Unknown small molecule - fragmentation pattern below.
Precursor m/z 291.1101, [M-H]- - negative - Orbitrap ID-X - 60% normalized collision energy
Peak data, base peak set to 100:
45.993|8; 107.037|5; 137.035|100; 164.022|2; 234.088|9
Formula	C13H16N4O4
Groups	amide, primary amine, nitro, benzene ring, pyrrolidine
Name	Glycyl-N-(4-nitrophenyl)-L-prolinamide
Smiles	[N+](=O)([O-])c1ccc(NC(=O)C2CCCN2C(=O)CN)cc1
